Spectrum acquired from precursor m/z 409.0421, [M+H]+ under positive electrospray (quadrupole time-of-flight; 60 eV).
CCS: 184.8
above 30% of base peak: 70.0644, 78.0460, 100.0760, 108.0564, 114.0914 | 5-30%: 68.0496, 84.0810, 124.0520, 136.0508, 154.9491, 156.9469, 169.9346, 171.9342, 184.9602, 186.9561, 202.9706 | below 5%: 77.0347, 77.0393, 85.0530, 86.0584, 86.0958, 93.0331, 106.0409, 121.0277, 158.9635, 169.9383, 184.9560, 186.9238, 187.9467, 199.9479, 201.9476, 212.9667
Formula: C14H21BrN2O5S
Groups: methoxy, tertiary amine, sulfonamide, benzene ring, morpholine, aryl bromide
Smiles: COc1cc(S(=O)(=O)NCCN2CCOCC2)c(OC)cc1Br
Name: 4-bromo-2,5-dimethoxy-N-[2-(morpholin-4-yl)ethyl]benzene-1-sulfonamide
